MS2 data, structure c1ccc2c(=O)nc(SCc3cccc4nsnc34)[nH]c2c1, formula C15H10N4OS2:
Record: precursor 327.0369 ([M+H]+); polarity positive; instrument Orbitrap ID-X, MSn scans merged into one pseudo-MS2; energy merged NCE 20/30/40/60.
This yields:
>30%: 122.0057, 149.0166 [C7H5N2S+] | 5-30%: 44.9793 [CHS+], 45.9746, 78.0337, 94.9949, 105.0446, 167.0273, 327.0369 [C15H11N4OS2+] | <5%: 51.0229, 68.9792, 103.0416
